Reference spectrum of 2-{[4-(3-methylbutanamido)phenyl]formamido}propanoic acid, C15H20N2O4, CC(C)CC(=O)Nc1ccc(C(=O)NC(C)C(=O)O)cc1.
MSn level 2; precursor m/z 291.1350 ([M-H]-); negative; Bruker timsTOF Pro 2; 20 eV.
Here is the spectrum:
163.088(3)|176.108(85)|206.118(4)|245.128(5)|247.145(100)|291.135(100)
